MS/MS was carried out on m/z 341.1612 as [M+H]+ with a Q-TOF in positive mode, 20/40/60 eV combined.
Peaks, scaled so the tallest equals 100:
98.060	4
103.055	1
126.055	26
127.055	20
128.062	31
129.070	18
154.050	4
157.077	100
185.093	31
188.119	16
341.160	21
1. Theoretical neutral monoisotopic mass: 340.1535
2. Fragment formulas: 188.119 C11H14N3+, 185.093 C8H13N2O3+, 157.077 C10H9N2+, 154.050 C7H8NO3+, 126.055 C6H8NO2+, 98.060 C5H8NO+
3. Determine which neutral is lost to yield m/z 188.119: C7H7NO3
4. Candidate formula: C18H20N4O3
5. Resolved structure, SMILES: CC(C(=O)N(C)Cc1cc(-c2ccccc2)[nH]n1)N1C(=O)CCC1=O
